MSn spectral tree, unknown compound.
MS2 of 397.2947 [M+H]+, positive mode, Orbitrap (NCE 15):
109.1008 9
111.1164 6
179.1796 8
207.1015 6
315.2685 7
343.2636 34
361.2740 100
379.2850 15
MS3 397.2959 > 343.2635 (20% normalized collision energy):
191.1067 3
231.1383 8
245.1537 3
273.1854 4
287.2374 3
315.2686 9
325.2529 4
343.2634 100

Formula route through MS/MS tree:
C23H41O5+ -(H6O3)-> C23H35O2+
Question: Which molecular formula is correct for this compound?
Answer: C23H40O5
Question: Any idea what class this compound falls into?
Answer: Lipids and lipid-like molecules > Prenol lipids > Diterpenoids
Question: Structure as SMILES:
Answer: CCC(C)CC(C)CC(CO)CC(C)C=C(C)C=C(CC(C)C(=O)O)C(=O)O
Question: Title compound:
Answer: Radiclonic acid
